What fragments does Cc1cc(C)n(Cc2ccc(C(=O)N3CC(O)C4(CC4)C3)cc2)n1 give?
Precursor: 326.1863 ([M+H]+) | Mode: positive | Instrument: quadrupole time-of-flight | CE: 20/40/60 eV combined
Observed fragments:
Strong (>30%): 91.054; 230.118; 326.187
Medium (5-30%): 90.047; 112.076; 118.042; 202.123; 213.104
